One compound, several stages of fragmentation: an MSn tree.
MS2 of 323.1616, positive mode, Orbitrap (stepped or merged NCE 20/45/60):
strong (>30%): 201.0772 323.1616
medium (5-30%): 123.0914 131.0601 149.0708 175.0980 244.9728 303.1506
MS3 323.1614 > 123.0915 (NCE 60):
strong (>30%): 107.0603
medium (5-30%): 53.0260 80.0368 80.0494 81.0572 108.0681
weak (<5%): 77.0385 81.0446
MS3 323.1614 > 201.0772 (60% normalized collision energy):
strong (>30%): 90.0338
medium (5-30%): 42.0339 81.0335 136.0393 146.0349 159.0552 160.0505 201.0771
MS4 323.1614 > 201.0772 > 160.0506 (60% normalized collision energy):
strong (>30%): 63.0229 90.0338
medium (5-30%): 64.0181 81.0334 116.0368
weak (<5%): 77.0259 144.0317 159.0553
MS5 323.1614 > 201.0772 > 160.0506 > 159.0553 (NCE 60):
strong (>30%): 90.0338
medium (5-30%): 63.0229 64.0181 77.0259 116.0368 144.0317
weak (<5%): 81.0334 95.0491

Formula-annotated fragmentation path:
C17H19N6O+ -(C10H8N4O)-> C7H11N2+
C17H19N6O+ -(C7H10N2)-> C10H9N4O+ -(C2H3N)-> C8H6N3O+
How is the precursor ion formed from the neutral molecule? [M+H]+
Which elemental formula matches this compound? C17H18N6O
Top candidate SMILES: Cn1cnnc1-c1cccc(NC(=O)c2cncnc2C(C)C)c1
